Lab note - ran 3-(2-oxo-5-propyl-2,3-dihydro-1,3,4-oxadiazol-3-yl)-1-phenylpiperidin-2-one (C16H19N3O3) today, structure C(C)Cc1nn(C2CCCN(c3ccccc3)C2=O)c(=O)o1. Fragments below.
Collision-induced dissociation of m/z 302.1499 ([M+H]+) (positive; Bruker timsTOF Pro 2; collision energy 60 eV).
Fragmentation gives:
- dominant [above 30% of base peak]: 77.0391 [C6H5+] 104.0502 [C7H6N+] 118.0653 [C8H8N+] 144.0813 [C10H10N+] 146.0967 [C10H12N+] 161.1081 187.0871
- intermediate [5-30%]: 70.0662 [C4H8N+] 91.0544 [C7H7+] 93.0578 [C6H7N+] 94.0657 [C6H8N+] 106.0655 [C7H8N+] 115.0549 [C9H7+] 117.0581 [C8H7N+] 119.0607 [C7H7N2+] 120.0442 [C7H6NO+] 130.0655 [C9H8N+] 143.0731 [C10H9N+]
